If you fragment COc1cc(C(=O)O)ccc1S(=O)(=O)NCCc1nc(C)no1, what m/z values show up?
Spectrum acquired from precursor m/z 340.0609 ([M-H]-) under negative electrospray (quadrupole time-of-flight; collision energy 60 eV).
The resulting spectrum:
FAINT: 186.0179 / 63.9619 / 119.0335 / 183.0121. MODERATE: 108.0217 / 107.0389 / 93.0350 / 105.0346 / 77.0416 / 91.0201 / 94.0375 / 77.9655 / 117.0479 / 93.0369 / 105.0367. INTENSE: 97.0415.
